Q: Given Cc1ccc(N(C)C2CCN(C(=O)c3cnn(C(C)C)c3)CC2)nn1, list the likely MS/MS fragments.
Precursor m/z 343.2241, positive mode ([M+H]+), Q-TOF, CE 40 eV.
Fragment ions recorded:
peak_mz <- c(95.025, 124.087, 137.072, 233.140)
ab <- c(99, 10, 100, 2)
assignment <- c("C4H3N2O+", "C6H10N3+", "C7H9N2O+", "C12H17N4O+")
Ion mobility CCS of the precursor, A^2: 189.5
